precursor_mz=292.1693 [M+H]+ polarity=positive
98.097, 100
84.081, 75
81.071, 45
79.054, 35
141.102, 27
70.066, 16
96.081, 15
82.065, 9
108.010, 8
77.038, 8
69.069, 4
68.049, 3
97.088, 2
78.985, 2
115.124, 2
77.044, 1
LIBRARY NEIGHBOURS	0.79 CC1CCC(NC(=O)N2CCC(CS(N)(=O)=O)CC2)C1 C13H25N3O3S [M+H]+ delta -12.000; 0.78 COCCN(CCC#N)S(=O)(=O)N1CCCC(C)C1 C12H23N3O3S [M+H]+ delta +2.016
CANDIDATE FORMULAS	C20H21NO (-1.0 ppm), C12H25N3O3S (+1.2 ppm), C13H26NO4P (+7.1 ppm), C12H22FN3O4 (+8.9 ppm); 14 CHNOPSFCl formulas within 10 ppm
FORMULA	C12H25N3O3S
FRAGMENTS	98.097 C6H12N+, 84.081 C5H10N+, 81.071 C6H9+
RDBE	2
SMILES	CCC(C)NC(=O)N1CCCCC1CNS(C)(=O)=O
INSTRUMENT	Bruker timsTOF Pro 2
COLLISION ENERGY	60 eV
CCS	164.5
